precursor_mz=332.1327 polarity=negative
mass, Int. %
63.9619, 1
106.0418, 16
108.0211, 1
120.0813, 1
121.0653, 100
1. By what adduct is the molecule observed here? [M-H]-
2. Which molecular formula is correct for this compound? C18H23NO3S
3. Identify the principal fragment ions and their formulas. 121.0653 C8H9O-, 106.0418 C7H6O-
4. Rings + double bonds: 8
5. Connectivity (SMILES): c1(C)c(C)cccc1NS(=O)(=O)CCOc1ccc(CC)cc1
6. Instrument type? Orbitrap ID-X
7. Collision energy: 60% (normalized)
